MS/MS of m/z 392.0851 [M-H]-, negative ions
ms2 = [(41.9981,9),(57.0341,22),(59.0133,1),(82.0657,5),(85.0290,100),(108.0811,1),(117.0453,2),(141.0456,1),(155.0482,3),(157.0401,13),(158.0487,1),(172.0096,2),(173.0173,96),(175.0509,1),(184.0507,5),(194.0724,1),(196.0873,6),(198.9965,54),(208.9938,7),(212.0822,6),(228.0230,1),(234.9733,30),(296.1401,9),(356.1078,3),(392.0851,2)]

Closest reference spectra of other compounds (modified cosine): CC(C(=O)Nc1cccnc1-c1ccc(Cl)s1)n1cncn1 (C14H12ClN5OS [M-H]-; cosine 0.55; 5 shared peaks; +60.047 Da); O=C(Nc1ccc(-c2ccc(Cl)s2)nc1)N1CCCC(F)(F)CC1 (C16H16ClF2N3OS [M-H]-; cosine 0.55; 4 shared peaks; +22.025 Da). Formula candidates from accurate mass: C26H16ClNO (+0.9 ppm), C18H20ClN3O3S (+2.5 ppm), C17H22Cl2FNO4 (+3.5 ppm), C16H16FN5O4S (+4.3 ppm), C18H20ClF4NS (-4.4 ppm); 85 CHNOPSFCl formulas within 5 ppm. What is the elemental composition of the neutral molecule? C18H20ClN3O3S. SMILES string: CC1CN(C(=O)Nc2cccnc2-c2ccc(Cl)s2)CC2(CCOC2)O1. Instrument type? Orbitrap ID-X. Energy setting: NCE 45%.
